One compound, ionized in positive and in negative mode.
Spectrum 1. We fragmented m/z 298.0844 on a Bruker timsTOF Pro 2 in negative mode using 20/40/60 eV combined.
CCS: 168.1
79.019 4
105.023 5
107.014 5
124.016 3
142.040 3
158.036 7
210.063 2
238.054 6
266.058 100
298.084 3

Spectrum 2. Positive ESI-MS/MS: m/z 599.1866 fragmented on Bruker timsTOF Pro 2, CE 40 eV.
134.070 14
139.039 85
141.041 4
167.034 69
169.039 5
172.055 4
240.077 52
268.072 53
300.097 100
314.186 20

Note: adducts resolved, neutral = 299.0917 from 298.0844 as [M-H]-; 299.0897 from 599.1866 as [2M+H]+.
{"formula": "C15H13N3O4", "fragments": "from the [M-H]- precursor, 266.058 C14H8N3O3-; 158.036 C8H4N3O-; 107.014 C6H3O2-; 105.023 C6H3NO-; 79.019 C5H3O-", "name": "methyl 2-{3-[(1H-indazol-5-yl)carbamoyl]furan-2-yl}acetate", "smiles": "C(=O)(Nc1ccc2[nH]ncc2c1)c1ccoc1CC(=O)OC"}
